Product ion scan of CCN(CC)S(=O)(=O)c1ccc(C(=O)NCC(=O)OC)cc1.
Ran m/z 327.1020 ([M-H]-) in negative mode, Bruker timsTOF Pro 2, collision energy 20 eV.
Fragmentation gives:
Mass	Int.	assignment
295.076	100	C13H15N2O4S-
327.103	26	C14H19N2O5S-
175.028	16	C9H5NO3-
251.087	14	C12H15N2O2S-
222.994	6	C9H5NO4S-
212.076	2	C10H14NO2S-
